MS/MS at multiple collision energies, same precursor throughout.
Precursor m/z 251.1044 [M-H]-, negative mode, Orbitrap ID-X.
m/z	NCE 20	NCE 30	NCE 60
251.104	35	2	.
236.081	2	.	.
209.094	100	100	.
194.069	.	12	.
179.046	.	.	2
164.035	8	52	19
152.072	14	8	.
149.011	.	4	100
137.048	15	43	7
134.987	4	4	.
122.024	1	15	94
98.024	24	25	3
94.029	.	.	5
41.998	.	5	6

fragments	209.094 C10H13N2O3-, 194.069 C9H10N2O3-, 164.035 C8H6NO3-, 152.072 C8H10NO2-, 137.048 C7H7NO2-, 98.024 C4H4NO2-
formula	C12H16N2O4
smiles	c1(NC(=O)CNC(C)=O)cc(OC)ccc1OC
